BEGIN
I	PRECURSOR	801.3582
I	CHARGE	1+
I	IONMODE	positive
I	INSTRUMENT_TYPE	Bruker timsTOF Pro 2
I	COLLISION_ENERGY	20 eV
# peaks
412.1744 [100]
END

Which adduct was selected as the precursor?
[2M+Na]+
MolecularFormula:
C21H27NO6
Q: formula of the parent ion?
C42H54N2NaO12+
